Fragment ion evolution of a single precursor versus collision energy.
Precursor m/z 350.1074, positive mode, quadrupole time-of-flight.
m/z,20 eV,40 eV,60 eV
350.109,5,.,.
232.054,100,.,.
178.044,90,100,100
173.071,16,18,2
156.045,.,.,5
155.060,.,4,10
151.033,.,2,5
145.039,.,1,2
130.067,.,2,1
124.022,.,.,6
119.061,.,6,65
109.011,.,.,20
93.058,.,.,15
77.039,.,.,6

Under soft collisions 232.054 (C11H10N3OS+) leads; under hard collisions 178.044 (C8H8N3S+) leads.
Which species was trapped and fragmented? [M+H]+
Fragmentation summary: 232.054 C11H10N3OS+, 178.044 C8H8N3S+, 173.071 C10H9N2O+, 155.060 C10H7N2+, 119.061 C7H7N2+, 93.058 C6H7N+
What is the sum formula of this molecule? C18H15N5OS
2D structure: N#Cc1ccccc1NC(=O)CCSc1nncn1-c1ccccc1
